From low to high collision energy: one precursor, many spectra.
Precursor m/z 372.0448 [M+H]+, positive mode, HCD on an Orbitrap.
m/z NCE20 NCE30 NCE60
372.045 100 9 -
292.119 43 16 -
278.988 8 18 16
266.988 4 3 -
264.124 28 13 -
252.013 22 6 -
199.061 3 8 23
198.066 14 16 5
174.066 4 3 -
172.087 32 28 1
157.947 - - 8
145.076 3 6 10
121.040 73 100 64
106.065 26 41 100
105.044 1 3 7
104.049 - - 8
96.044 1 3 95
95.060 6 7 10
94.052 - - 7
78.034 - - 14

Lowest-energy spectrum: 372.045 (C16H15BrN5O+) on top. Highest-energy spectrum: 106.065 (C7H8N+) on top.
1. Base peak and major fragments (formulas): 292.119 C16H14N5O+, 278.988 C10H8BrN4O+, 264.124 C15H14N5+, 199.061 C10H7N4O+, 198.066 C11H8N3O+, 106.065 C7H8N+, 78.034 C5H4N+
2. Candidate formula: C16H14BrN5O
3. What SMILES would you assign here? c1ccnc(-n2ncc(NCCc3ccccn3)c(Br)c2=O)c1
